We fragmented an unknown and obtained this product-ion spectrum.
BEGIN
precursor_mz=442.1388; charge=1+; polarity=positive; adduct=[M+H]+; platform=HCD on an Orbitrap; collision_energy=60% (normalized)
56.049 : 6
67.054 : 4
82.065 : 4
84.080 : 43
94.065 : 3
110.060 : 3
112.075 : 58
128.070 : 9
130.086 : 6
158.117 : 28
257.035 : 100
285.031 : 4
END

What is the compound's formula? C20H22F3N3O3S
Candidate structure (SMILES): CCOC(=O)C1CCN(C(=O)Cc2csc(Nc3cccc(C(F)(F)F)c3)n2)CC1
